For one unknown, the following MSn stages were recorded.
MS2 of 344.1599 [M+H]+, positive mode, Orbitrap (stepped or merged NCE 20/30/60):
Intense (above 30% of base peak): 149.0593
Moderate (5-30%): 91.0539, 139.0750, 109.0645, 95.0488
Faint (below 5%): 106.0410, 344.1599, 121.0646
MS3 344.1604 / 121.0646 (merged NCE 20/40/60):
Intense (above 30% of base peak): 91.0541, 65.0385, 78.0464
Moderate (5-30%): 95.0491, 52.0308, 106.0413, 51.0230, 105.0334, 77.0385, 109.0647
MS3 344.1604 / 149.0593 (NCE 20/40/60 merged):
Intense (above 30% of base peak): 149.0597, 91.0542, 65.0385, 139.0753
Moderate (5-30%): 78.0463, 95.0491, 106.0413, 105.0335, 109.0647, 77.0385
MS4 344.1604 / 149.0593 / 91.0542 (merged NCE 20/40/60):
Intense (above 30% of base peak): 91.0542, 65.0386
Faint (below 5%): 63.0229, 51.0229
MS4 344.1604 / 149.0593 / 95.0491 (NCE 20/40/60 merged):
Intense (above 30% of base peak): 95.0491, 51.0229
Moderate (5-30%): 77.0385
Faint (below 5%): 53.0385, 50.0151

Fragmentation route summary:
C18H22N3O4+, minus C10H13N3O3 gives C8H9O+
C18H22N3O4+, minus C9H13N3O2 gives C9H9O2+, minus C2H2O2 gives C7H7+
C18H22N3O4+, minus C9H13N3O2 gives C9H9O2+, minus C3H2O gives C6H7O+
1. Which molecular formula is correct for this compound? C18H21N3O4
2. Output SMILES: COc1cc(C(=O)N2CCN(C(=O)c3ncoc3C)CC2)ccc1C
